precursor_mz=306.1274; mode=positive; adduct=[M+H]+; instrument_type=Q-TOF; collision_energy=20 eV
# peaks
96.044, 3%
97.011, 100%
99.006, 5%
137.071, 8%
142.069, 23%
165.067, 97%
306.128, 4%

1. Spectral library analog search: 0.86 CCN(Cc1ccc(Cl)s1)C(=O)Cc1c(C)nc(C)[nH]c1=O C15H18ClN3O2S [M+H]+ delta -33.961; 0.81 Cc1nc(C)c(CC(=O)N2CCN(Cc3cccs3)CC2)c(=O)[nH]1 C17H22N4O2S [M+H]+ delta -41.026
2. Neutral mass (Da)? 305.1198
3. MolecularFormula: C15H19N3O2S
4. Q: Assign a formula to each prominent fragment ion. 165.067 C8H9N2O2+; 142.069 C7H12NS+; 137.071 C7H9N2O+; 97.011 C5H5S+; 96.044 C5H6NO+
5. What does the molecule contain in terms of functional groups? amide, thiophene, pyrimidine
6. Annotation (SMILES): CCN(Cc1cccs1)C(=O)Cc1c(C)nc(C)[nH]c1=O
